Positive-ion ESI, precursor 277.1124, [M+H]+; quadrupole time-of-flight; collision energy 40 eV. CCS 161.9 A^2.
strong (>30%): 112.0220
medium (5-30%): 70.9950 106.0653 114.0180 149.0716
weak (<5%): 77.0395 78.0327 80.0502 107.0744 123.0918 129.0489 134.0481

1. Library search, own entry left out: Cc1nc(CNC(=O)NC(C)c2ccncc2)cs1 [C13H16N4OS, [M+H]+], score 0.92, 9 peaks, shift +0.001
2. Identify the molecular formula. C13H16N4OS
3. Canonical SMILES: N(C(=O)NCc1csc(C)n1)C(C)c1cccnc1
